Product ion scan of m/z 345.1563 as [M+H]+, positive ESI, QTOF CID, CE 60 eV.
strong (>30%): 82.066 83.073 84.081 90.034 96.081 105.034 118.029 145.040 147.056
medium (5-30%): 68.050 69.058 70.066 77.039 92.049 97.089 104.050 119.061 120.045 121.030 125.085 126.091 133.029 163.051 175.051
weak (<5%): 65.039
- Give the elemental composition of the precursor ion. C17H21N4O4+
- Anything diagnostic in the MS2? 84.081 = tetrahydropyridinium (piperidine type)
- So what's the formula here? C17H20N4O4
- What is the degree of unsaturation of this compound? 10
- Functional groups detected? amide, benzene ring, piperidine
- Deduced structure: CC(=O)NC1CCCN(C(=O)COc2ccc(-c3nnco3)cc2)C1
